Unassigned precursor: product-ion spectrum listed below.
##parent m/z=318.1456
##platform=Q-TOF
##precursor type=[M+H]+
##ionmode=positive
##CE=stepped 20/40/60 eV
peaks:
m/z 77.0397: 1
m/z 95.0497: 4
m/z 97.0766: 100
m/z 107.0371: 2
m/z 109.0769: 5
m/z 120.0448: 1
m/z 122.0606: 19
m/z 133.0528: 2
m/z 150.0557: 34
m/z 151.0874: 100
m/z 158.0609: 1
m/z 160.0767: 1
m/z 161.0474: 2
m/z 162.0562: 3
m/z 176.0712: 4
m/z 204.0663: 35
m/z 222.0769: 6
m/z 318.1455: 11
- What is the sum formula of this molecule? C16H19N3O4
- Translate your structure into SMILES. COc1ccc(NC(=O)CCn2nc(C)cc2C)c(C(=O)O)c1
